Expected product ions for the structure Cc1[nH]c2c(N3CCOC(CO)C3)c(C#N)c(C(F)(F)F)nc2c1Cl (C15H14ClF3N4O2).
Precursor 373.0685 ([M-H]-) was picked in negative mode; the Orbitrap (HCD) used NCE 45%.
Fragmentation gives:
strong (>30%): 272.007 273.999 299.030 313.046 373.067
medium (5-30%): 238.023 256.996 258.004 272.991 273.016 287.031 301.046 317.041 325.046 343.055 355.056
